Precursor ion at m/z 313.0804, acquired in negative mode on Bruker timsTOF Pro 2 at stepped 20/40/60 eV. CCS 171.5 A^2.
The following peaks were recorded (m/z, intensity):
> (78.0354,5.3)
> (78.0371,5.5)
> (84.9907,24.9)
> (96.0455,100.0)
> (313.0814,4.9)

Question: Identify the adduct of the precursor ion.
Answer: [M-H]-
Question: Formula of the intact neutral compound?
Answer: C14H13F3N2O3
Question: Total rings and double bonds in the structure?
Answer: 8
Question: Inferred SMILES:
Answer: O=C(NCc1ccc(OC(F)(F)F)cc1)NCc1ccco1
